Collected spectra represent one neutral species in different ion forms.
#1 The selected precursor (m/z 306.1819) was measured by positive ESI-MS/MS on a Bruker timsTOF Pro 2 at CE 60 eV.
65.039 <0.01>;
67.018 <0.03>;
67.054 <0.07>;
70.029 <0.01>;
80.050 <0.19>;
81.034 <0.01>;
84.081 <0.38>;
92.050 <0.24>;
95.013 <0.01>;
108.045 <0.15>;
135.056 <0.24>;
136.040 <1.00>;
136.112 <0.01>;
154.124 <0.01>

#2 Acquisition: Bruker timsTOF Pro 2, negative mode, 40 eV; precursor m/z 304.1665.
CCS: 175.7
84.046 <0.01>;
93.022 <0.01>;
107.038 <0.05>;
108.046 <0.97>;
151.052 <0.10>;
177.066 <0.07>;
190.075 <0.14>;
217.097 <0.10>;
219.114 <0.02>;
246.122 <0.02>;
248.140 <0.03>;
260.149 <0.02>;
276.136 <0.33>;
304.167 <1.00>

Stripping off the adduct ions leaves 305.1746 from 306.1819 as [M+H]+, 305.1738 from 304.1665 as [M-H]-.
FORMULA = C16H23N3O3
FRAGMENTS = from the [M+H]+ precursor, 136.040 C7H6NO2+, 135.056 C7H7N2O+, 92.050 C6H6N+, 84.081 C5H10N+, 80.050 C5H6N+
NAME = N-[(1R,2S)-2-(3-hydroxypyrrolidin-1-yl)cyclopentyl]-6-methyl-4-oxo-1,4-dihydropyridine-3-carboxamide
SMILES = Cc1cc(=O)c(C(=O)NC2CCCC2N2CCC(O)C2)c[nH]1
